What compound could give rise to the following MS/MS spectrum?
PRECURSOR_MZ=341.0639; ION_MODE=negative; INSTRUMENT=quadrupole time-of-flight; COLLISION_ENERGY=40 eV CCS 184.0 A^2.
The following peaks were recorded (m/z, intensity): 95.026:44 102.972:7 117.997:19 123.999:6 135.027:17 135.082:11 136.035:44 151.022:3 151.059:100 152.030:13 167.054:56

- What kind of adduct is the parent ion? [M-H]-
- What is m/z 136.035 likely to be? C8H8S-
- Give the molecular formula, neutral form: C14H18N2O4S2
- Total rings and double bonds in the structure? 7
- Give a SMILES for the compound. o1nc(CS(C)(=O)=O)nc1CS(=O)c1ccc(C(C)C)cc1
